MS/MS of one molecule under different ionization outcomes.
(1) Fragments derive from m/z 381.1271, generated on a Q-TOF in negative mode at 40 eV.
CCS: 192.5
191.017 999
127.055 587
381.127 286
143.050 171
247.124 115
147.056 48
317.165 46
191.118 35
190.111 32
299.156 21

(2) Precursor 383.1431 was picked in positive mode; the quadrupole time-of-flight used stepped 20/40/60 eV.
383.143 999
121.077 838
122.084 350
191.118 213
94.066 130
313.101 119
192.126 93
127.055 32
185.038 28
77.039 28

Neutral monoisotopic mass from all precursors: 382.1344 from 381.1271 as [M-H]-; 382.1358 from 383.1431 as [M+H]+.
{"formula": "C21H22N2O3S", "fragments": "from the [M+H]+ precursor, 313.101 C17H17N2O2S+; 192.126 C11H16N2O+; 191.118 C11H15N2O+; 122.084 C7H10N2+; 121.077 C7H9N2+", "smiles": "CCCC(=O)Nc1cccc(NS(=O)(=O)c2ccc3ccccc3c2)c1C"}
